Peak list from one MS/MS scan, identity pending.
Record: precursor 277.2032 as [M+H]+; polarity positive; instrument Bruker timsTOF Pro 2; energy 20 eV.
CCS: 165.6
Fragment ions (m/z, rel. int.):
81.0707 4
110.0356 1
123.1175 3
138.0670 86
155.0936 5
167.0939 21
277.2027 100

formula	C15H24N4O
smiles	CCn1nc(C)c(C(=O)N2CCC(C)C3(CCC3)C2)n1
